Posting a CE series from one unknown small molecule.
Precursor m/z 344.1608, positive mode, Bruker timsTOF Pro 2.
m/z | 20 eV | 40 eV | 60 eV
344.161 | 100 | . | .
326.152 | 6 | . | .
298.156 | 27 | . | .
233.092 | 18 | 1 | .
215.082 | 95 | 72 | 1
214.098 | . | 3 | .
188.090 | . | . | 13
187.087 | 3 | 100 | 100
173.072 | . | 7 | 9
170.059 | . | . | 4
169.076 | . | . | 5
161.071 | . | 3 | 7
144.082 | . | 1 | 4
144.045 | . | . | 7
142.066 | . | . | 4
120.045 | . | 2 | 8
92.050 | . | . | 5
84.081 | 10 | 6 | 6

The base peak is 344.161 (C18H22N3O4+) when the collision energy is low and 187.087 (C11H11N2O+) when it is high.
{"adduct": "[M+H]+", "fragments": "298.156 C17H20N3O2+; 215.082 C12H11N2O2+; 187.087 C11H11N2O+; 84.081 C5H10N+", "formula": "C18H21N3O4", "smiles": "OC(=O)C1(NC(=O)CCCc2nc3ccccc3c(=O)[nH]2)CCCC1"}
